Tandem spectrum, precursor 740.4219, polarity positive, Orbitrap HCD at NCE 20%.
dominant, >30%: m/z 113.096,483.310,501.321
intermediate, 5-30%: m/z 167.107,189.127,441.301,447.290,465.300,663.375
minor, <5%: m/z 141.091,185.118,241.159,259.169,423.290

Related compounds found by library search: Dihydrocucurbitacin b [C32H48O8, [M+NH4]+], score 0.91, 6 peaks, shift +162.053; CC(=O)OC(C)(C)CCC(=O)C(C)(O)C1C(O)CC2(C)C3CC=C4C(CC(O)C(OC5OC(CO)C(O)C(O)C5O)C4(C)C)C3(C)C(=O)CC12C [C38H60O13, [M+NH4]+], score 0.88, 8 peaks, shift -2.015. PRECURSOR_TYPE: [M+NH4]+. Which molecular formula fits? C38H58O13. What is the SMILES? CC(=O)OC(C)(C)CCC(=O)C(C)(O)C1C(O)CC2(C)C3CC=C4C(CC(OC5OC(CO)C(O)C(O)C5O)C(=O)C4(C)C)C3(C)C(=O)CC12C. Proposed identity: Arvenin II. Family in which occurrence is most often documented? Cucurbitaceae.
